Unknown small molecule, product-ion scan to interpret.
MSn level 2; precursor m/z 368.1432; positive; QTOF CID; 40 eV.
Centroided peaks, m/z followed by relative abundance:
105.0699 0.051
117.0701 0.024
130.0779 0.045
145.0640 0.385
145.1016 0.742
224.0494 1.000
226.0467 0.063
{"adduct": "[M+H]+", "neutral_mass": "367.1354", "precursor_ion": "C20H22N3O2S+", "fragments": "145.1016 C11H13+; 130.0779 C10H10+; 105.0699 C8H9+", "formula": "C20H21N3O2S", "rdbe": "12", "groups": "sulfone, benzene ring, pyrimidine", "smiles": "Cc1ccc2c(c1)C(Nc1ncnc3ccc(S(C)(=O)=O)cc13)CCC2"}
